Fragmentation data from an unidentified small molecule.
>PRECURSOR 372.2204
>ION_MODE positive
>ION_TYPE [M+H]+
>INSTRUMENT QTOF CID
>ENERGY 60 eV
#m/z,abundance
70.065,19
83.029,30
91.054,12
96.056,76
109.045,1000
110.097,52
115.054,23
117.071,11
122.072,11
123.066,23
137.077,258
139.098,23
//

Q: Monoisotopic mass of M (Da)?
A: 371.2121
Q: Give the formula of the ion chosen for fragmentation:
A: C20H27FN5O+
Q: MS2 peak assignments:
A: 137.077 C9H10F+, 110.097 C7H12N+, 109.045 C7H6F+, 96.056 C4H6N3+
Q: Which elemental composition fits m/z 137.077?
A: C9H10F+
Q: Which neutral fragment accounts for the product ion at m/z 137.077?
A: C11H17N5O
Q: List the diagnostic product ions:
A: 109.045 = fluorobenzyl
Q: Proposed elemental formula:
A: C20H26FN5O
Q: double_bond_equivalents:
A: 10
Q: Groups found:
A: amide; tertiary amine; benzene ring; pyrrolidine; pyrimidine; aryl fluoride
Q: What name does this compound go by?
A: 1-(3-{[(4-aminopyrimidin-2-yl)methyl](methyl)amino}pyrrolidin-1-yl)-2-(2-fluorophenyl)-2-methylpropan-1-one
Q: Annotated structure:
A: CN(Cc1nccc(N)n1)C1CCN(C(=O)C(C)(C)c2ccccc2F)C1
